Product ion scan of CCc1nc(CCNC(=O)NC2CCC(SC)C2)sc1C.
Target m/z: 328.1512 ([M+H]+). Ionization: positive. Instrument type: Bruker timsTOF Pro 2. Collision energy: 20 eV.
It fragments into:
132.085=9
154.069=4
171.095=9
197.075=100
199.071=5
328.151=10
